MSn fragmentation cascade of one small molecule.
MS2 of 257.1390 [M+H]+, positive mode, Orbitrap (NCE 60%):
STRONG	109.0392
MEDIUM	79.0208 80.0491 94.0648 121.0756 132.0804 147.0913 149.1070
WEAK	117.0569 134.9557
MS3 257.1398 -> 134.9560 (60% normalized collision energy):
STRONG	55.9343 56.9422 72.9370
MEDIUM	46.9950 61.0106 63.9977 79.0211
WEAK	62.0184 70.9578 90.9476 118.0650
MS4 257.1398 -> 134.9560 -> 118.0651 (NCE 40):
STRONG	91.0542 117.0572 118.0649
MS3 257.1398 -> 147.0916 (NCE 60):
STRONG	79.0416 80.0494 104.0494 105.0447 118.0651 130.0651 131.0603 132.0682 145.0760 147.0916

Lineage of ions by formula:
C14H17N4O+ -(C5H6N2O)-> C9H11N2+
Determine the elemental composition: C14H16N4O. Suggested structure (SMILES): Cc1[nH]ncc1C(=O)N1CCCC1c1cccnc1.
